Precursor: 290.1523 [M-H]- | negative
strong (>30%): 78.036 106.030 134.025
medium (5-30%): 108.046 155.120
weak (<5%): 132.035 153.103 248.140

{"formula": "C15H21N3O3", "groups": "amide, pyridine, piperidine", "smiles": "CC(=O)NCC1CCCCN1C(=O)Cc1ccc(O)cn1", "instrument": "Bruker timsTOF Pro 2", "collision_energy": "40 eV", "ccs": "169.2"}
